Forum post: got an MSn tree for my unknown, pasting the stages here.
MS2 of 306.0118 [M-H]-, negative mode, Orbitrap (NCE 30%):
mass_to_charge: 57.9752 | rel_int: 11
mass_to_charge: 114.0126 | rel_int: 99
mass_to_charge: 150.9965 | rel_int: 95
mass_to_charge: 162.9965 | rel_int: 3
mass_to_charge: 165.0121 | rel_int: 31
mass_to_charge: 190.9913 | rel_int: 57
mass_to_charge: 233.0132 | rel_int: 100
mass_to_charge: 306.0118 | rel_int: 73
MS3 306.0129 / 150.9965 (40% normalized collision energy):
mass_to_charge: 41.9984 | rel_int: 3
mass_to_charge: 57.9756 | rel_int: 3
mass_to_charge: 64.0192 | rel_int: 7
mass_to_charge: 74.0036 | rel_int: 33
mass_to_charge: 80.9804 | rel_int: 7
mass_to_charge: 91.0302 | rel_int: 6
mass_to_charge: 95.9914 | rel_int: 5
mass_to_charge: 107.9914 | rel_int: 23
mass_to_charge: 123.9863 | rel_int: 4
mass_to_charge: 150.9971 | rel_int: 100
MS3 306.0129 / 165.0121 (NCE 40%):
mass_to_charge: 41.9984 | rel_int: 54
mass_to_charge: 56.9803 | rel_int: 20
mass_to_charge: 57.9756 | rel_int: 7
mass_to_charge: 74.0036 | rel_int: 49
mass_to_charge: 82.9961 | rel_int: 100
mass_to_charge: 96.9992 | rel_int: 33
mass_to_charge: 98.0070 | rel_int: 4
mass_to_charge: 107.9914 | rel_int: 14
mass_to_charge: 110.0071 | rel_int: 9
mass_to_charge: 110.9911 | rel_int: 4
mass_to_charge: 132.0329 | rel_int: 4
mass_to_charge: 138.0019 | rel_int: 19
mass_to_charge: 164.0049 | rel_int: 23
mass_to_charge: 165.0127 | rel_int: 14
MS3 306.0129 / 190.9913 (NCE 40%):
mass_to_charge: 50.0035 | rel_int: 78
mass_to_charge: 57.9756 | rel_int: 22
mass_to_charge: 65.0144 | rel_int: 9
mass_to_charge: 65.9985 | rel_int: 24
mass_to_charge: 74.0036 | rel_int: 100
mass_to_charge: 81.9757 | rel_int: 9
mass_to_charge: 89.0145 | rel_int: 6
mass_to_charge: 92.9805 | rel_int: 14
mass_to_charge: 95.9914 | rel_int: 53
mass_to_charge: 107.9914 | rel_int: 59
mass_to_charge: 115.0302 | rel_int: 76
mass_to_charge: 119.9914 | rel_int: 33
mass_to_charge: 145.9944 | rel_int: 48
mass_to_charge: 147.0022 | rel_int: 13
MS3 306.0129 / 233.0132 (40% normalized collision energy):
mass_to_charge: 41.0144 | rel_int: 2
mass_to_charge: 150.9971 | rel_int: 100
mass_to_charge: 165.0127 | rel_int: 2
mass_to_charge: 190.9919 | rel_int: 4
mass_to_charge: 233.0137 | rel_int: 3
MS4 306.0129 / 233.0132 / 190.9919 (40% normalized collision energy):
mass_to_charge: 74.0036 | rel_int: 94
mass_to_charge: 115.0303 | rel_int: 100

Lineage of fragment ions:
C11H8N5O2S2-, minus C5H5N3OS gives C6H3N2OS-
C11H8N5O2S2-, minus C4H3N3OS gives C7H5N2OS-
C11H8N5O2S2-, minus C3H5N3S gives C8H3N2O2S-
Provide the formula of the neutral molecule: C11H9N5O2S2
Translate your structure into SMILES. c12ccsc1ncn(CC(=O)Nc1nnc(C)s1)c2=O
